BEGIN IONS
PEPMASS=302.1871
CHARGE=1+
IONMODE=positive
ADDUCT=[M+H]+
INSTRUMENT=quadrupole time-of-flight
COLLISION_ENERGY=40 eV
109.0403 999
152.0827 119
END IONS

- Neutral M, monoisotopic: 301.1790
- Anyone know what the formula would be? C17H23N3O2
- Determine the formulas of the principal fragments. 152.0827 C7H10N3O+, 109.0403 C5H5N2O+
- Can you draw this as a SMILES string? Cn1cc(C(=O)NCCOc2ccc(C(C)(C)C)cc2)cn1
- Identify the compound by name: N-[2-(4-tert-butylphenoxy)ethyl]-1-methyl-1H-pyrazole-4-carboxamide
